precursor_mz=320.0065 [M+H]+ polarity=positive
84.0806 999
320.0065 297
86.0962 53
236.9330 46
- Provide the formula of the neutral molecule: C10H14BrN3O2S
- Diagnostic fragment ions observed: 84.0806 = tetrahydropyridinium (piperidine type)
- Equivalents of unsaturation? 5
- What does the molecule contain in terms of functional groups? sulfonamide, pyridine, piperidine, aryl bromide
- SMILES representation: c1c(Br)cnc(N)c1S(=O)(=O)N1CCCCC1
- Instrument: Orbitrap ID-X
- CE: NCE 20%
